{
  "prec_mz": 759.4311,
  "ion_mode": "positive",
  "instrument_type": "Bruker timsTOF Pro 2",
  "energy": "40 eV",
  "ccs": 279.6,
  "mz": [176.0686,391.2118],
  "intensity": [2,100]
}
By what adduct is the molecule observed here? [2M+Na]+
State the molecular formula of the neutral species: C21H28N4O2
What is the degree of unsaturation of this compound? 10
Enter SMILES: O=C(CCCNC(=O)C1CC1)Nc1nc2ccccc2n1C1CCCCC1
